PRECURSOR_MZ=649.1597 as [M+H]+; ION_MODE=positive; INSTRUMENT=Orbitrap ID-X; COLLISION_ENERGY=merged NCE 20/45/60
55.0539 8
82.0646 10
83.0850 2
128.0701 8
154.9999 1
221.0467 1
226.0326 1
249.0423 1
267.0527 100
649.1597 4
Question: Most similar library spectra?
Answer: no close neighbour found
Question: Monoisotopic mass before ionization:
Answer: 648.1511
Question: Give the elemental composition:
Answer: C29H34Cl2N6O3S2
Question: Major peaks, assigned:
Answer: 267.0527 C12H12ClN2O3+, 128.0701 C6H10NO2+, 82.0646 C5H8N+, 55.0539 C4H7+
Question: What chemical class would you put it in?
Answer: Piperazines
Question: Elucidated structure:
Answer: O=C(Nc1nc(-c2cc(Cl)cs2)c(N2CCN(C3CCCCC3)CC2)s1)c1cnc(N2CCC(C(=O)O)CC2)c(Cl)c1
Question: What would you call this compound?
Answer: Avatrombopag
